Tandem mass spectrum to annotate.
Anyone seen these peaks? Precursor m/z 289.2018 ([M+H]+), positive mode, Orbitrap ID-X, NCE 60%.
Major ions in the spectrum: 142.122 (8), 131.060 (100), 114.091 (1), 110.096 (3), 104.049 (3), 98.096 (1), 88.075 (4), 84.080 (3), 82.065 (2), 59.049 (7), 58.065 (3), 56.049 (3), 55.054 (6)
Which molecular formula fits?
C16H24N4O
Annotation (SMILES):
COCCN1CCC(NCc2ccc3nc[nH]c3c2)CC1
Which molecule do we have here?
N-[(1H-1,3-benzodiazol-5-yl)methyl]-1-(2-methoxyethyl)piperidin-4-amine
